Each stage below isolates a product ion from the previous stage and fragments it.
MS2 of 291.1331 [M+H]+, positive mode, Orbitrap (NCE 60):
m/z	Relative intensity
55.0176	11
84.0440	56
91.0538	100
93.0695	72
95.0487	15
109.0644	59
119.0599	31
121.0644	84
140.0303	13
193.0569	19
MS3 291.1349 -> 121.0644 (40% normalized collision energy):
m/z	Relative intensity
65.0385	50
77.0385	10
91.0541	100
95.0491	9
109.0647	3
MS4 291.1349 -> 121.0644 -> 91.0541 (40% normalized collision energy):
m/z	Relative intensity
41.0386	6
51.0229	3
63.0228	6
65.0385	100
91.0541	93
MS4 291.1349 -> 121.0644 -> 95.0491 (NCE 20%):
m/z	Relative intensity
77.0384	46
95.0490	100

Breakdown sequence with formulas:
C15H19N2O4+ -(C7H10N2O3)-> C8H9O+ -(CH2O)-> C7H7+
C15H19N2O4+ -(C7H10N2O3)-> C8H9O+ -(C2H2)-> C6H7O+
Question: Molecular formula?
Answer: C15H18N2O4
Question: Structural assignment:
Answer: C(CC(=O)NC1CCC(=O)NC1=O)Oc1ccc(C)cc1
